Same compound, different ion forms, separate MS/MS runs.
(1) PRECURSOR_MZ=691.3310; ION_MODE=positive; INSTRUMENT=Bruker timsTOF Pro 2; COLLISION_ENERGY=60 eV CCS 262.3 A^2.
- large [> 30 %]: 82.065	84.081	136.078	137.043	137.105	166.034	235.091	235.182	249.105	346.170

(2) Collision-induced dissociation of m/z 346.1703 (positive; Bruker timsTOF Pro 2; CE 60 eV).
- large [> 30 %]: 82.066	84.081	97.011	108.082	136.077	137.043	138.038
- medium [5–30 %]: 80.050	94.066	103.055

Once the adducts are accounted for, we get 345.1619 from 691.3310 as [2M+H]+, 345.1630 from 346.1703 as [M+H]+.
Question: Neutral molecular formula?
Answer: C17H23N5OS
Question: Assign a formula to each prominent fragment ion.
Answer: from the [M+H]+ precursor, 138.038 C7H8NS+; 137.043 C8H9S+; 97.011 C5H5S+; 84.081 C5H10N+; 82.066 C5H8N+
Question: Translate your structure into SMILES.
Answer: Cc1c(C(=O)N2CCCC2c2ccsc2)nnn1C1CCNCC1
